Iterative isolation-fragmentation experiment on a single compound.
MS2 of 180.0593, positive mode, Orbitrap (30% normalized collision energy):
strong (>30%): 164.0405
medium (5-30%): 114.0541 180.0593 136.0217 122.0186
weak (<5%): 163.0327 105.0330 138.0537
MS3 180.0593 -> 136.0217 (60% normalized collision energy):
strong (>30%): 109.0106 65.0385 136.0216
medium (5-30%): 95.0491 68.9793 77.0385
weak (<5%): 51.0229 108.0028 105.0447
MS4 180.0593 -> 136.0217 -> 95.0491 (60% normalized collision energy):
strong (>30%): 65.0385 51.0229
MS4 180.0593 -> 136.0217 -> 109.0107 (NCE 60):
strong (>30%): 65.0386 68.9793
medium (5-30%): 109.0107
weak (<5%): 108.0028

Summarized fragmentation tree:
C8H10N3S+ -(CH4N2)-> C7H6NS+ -(CHN)-> C6H5S+
adduct	[M+H]+
formula	C8H9N3S
smiles	Cn1c(=NN)sc2ccccc21
name	Besthorn's hydrazone
